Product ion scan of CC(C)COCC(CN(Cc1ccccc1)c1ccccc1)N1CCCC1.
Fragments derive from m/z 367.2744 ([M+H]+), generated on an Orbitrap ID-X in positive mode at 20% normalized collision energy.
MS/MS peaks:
#m/e|intensity|ion
84.0805|287|C5H10N+
184.1698|999|C11H22NO+
196.1121|74|C14H14N+
296.2013|41|C20H26NO+
367.2756|93|C24H35N2O+
